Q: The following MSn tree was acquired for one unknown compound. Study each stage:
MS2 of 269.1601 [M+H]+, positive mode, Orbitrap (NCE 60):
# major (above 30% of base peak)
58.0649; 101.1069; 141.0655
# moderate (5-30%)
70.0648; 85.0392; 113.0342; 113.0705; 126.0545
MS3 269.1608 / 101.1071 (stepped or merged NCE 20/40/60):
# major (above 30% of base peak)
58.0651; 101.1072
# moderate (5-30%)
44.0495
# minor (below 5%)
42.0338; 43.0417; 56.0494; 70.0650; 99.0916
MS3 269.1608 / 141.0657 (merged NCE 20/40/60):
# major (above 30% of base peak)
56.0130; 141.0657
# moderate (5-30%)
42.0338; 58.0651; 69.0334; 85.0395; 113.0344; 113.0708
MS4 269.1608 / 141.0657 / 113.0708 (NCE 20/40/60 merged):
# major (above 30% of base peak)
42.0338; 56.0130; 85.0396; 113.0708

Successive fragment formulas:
C12H21N4O3+, minus C7H8N2O3 gives C5H13N2+
C12H21N4O3+, minus C6H12N2O gives C6H9N2O2+, minus CO gives C5H9N2O+
formula	C12H20N4O3
smiles	CN1CCN(C(=O)CCCN2C(=O)CNC2=O)CC1
